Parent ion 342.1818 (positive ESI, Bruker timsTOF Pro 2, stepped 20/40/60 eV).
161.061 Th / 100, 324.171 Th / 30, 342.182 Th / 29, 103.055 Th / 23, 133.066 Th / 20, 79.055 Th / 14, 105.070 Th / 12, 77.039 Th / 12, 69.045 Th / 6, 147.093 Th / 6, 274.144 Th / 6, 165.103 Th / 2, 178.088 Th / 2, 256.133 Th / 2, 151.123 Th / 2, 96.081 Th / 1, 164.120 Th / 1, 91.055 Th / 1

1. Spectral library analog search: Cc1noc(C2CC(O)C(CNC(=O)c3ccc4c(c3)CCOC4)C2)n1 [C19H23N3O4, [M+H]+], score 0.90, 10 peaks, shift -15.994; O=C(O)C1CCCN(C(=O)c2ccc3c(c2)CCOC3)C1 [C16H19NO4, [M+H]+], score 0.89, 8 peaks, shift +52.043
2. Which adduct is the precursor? [M+H]+
3. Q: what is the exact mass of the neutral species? 341.1739
4. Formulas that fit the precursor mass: C12H23N9OS (-0.3 ppm), C13H29Cl2N5O (-1.2 ppm), C19H23N3O3 (+1.7 ppm), C16H27N3O3S (-8.2 ppm); 40 CHNOPSFCl formulas within 10 ppm
5. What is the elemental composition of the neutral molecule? C19H23N3O3
6. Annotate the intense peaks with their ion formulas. 324.171 C19H22N3O2+; 161.061 C10H9O2+; 133.066 C9H9O+; 103.055 C8H7+; 79.055 C6H7+
7. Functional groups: amide; alcohol; benzene ring; pyrazole
8. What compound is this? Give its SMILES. C1C(Cn2cccn2)CC(NC(=O)c2cccc3c2COCC3)C1O
9. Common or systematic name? rac-N-[(1R,2R)-2-hydroxy-4-[(1H-pyrazol-1-yl)methyl]cyclopentyl]-3,4-dihydro-1H-2-benzopyran-8-carboxamide
